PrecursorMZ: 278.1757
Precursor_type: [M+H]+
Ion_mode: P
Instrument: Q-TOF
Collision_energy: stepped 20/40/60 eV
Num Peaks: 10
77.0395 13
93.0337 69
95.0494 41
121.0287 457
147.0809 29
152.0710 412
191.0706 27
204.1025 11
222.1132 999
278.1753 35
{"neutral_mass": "277.1678", "precursor_ion": "C16H24NO3+", "fragments": "222.1132 C12H16NO3+; 152.0710 C8H10NO2+; 121.0287 C7H5O2+", "neutral_losses": "C4H8 (butene) to 222.1132", "formula": "C16H23NO3", "rdbe": "6", "name": "4-[3-(tert-butoxy)cyclobutoxy]-N-methylbenzamide", "smiles": "CNC(=O)c1ccc(OC2CC(OC(C)(C)C)C2)cc1"}
